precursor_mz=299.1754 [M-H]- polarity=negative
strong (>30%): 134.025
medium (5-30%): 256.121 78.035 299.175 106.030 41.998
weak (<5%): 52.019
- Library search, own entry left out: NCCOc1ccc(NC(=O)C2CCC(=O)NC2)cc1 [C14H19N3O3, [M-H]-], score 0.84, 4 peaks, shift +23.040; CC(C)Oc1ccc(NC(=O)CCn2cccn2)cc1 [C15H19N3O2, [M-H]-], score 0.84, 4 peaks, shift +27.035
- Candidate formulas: C13H24F4N2O (+0.7 ppm), C8H22F2N8O2 (-2.3 ppm), C18H24N2O2 (-3.7 ppm); 9 CHNOPSFCl formulas within 5 ppm
- What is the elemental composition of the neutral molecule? C18H24N2O2
- Parent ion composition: C18H23N2O2-
- Label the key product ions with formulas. 256.121 C15H16N2O2-; 134.025 C7H4NO2-; 106.030 C6H4NO-; 78.035 C5H4N-; 41.998 CNO-
- Which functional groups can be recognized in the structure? amide, benzene ring
- SMILES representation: CC(C)Oc1ccc(NC(=O)C(C(C)C)n2cccc2)cc1
- Instrument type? Orbitrap ID-X, MSn scans merged into one pseudo-MS2
- Energy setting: merged NCE 20/30/40/60
